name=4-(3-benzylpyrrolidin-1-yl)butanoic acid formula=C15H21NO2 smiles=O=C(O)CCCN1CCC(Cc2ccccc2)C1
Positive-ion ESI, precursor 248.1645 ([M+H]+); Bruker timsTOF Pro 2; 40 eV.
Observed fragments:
91.055:100;87.044:75;
98.060:60;117.071:57;
70.065:33;145.102:24;
162.128:24;86.060:13
